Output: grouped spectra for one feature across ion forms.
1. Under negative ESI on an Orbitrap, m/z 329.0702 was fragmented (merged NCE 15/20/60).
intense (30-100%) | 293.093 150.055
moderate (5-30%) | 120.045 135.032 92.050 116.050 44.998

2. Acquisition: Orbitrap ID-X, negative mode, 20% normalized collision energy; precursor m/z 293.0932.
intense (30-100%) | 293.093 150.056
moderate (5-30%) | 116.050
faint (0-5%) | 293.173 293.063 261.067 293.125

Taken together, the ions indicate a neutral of 294.1008 from 329.0702 as [M+Cl]-, 294.1005 from 293.0932 as [M-H]-.
Q: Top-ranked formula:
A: C17H14N2O3
Q: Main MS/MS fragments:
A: from the [M-H]- precursor, 150.056 C8H8NO2-, 116.050 C8H6N-
Q: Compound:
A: Cephalandole B
Q: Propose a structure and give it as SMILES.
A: COC(=O)c1ccccc1NC(=O)c1c[nH]c2ccccc12
